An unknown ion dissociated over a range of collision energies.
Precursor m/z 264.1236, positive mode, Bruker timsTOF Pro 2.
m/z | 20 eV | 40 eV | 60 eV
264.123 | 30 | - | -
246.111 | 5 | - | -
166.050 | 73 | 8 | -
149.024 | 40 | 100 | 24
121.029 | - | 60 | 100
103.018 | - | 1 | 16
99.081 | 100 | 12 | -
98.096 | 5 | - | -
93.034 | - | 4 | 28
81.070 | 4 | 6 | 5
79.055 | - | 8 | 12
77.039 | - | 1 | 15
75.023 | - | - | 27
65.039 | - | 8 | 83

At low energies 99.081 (C6H11O+) dominates the spectrum; 121.029 (C7H5O2+) does so at high energies.
State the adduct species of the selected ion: [M+H]+. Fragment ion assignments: 166.050 C8H8NO3+, 149.024 C8H5O3+, 121.029 C7H5O2+, 103.018 C7H3O+, 99.081 C6H11O+, 93.034 C6H5O+, 79.055 C6H7+, 77.039 C6H5+. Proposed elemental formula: C14H17NO4. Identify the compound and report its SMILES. CC1(CNC(=O)c2cccc(C(=O)O)c2)CCCO1.
